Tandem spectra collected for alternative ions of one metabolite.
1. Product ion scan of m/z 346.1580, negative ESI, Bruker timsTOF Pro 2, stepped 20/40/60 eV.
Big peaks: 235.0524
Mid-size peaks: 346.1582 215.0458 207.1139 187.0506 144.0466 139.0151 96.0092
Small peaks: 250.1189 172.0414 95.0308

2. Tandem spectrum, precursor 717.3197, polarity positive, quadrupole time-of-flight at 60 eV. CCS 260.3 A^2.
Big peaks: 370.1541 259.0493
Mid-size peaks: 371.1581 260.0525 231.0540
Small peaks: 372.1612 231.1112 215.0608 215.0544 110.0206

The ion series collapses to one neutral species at 347.1653 from 346.1580 as [M-H]-, 347.1652 from 717.3197 as [2M+Na]+.
{"formula": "C18H22FN3O3", "fragments": "from the [M-H]- precursor, 235.0524 C11H8FN2O3-; 215.0458 C11H7N2O3-; 207.1139 C11H15N2O2-; 139.0151 C5H3N2O3-; 96.0092 C4H2NO2-", "smiles": "NC(=O)CC(NC(=O)c1ccccc1F)C(=O)N1CCCC2(CC2)C1"}
